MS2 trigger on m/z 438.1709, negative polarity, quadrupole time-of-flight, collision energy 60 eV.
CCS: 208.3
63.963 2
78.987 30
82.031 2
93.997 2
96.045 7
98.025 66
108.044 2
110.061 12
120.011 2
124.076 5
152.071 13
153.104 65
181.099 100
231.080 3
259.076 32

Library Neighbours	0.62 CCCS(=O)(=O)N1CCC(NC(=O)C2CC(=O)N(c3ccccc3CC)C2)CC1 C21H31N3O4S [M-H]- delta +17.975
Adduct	[M+HCOO]-
Neutral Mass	393.1722
Candidate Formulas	C19H27N3O4S (+1.2 ppm), C22H23F4NO (+2.8 ppm), C17H32NO5PS (-3.0 ppm), C18H30F2NO2PS (+6.1 ppm), C18H26F3NO5 (-9.2 ppm); 92 CHNOPSFCl formulas within 10 ppm
Formula	C19H27N3O4S
Smiles	Cc1cccc(N2CC(C(=O)NC3CCN(S(C)(=O)=O)CC3)CC2=O)c1C
